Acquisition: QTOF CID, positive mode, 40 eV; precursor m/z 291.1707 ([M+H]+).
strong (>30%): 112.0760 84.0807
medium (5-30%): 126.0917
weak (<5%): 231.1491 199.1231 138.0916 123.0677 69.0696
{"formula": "C16H22N2O3", "smiles": "COc1ccc(C)cc1NC(=O)C1CCCN(C(C)=O)C1"}
